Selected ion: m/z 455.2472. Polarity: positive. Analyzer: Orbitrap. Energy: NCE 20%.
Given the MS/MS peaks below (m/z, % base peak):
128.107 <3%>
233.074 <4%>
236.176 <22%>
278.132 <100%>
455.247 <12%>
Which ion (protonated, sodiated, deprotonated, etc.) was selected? [M+H]+. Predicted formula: C25H34N4O2S. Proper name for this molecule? Tenovin-6. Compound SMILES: CN(C)CCCCC(=O)Nc1ccc(NC(=S)NC(=O)c2ccc(C(C)(C)C)cc2)cc1.
